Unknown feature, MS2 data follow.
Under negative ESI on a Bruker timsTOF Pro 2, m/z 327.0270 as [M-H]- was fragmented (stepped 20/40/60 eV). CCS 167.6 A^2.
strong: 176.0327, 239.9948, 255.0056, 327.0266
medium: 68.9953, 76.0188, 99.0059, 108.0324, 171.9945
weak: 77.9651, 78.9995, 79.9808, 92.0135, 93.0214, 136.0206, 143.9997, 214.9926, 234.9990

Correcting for [M-H]-, the parent compound comes out at 327.0270 + 1.0073 = 328.0343 Da.
Got 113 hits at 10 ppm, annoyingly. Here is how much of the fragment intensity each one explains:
C8H5F5N6O3 -0.2 ppm, 99%
C10H11F3N2O5S +0.6 ppm, 100%
C12H8F3N4O2P +1.8 ppm, 100%
C10H11F3N2O5S and C12H8F3N4O2P tie on the fragments. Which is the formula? C10H11F3N2O5S (+0.6 ppm, RDBE 5).
Annotated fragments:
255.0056 C7H6F3N2O3S-, loss of C3H4O2
239.9948 C7H5F3NO3S-, loss of C3H5NO2
176.0327 C7H5F3NO-, loss of C3H5NO4S
99.0059 C2H2F3O-, loss of C8H8N2O4S
76.0188 C5H2N-, loss of C5H8F3NO5S
Pieces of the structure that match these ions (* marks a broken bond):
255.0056 *NS(=O)(=O)c1ccc(OCC(F)(F)F)nc1
239.9948 *S(=O)(=O)c1ccc(OCC(F)(F)F)nc1
176.0327 *c1ccc(OCC(F)(F)F)nc1
99.0059 *OCC(F)(F)F
The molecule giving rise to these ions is CC(NS(=O)(=O)c1ccc(OCC(F)(F)F)nc1)C(=O)O (C10H11F3N2O5S).
